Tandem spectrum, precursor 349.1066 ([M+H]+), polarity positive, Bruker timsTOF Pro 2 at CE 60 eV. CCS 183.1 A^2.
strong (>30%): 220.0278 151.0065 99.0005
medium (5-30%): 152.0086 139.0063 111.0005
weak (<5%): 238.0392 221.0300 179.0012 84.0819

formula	C16H17ClN4O3
smiles	Cc1nc(C(=O)N2CCCCC2C(=O)O)nn1-c1ccc(Cl)cc1
